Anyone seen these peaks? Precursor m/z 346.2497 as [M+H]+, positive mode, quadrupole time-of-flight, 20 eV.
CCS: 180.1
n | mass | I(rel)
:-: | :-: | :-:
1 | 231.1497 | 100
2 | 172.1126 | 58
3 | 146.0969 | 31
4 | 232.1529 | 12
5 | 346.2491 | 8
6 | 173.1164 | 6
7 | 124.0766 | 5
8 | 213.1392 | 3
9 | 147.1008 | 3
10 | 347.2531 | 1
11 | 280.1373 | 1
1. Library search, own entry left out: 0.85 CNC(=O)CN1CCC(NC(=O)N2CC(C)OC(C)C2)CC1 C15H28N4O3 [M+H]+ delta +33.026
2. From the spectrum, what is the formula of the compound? C20H31N3O2
3. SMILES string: CC(=O)N1CCC(Nc2ccccc2CN2CC(C)OC(C)C2)CC1
4. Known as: 1-[4-({2-[(2,6-dimethylmorpholin-4-yl)methyl]phenyl}amino)piperidin-1-yl]ethan-1-one
